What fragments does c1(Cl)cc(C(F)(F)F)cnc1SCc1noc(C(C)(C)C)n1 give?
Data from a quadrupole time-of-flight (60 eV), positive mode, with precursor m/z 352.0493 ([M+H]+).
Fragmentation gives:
mass:84.081 | abundance:5 / mass:146.022 | abundance:2 | id:C6H3F3N+ / mass:150.983 | abundance:3 / mass:152.972 | abundance:2 / mass:157.987 | abundance:8 | id:C6H2F2NS+ / mass:159.976 | abundance:27 | id:C6HClF2N+ / mass:177.994 | abundance:10 | id:C6H3F3NS+ / mass:179.001 | abundance:5 / mass:179.983 | abundance:100 | id:C6H2ClF3N+ / mass:181.998 | abundance:13 | id:C6H4ClF3N+ / mass:185.951 | abundance:3 / mass:189.994 | abundance:2 | id:C7H3F3NS+ / mass:197.993 | abundance:6 / mass:212.963 | abundance:3 | id:C6H3ClF3NS+ / mass:213.970 | abundance:42 | id:C6H4ClF3NS+ / mass:223.955 | abundance:3 | id:C7H2ClF3NS+ / mass:225.970 | abundance:7 | id:C7H4ClF3NS+
Collision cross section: 173.2
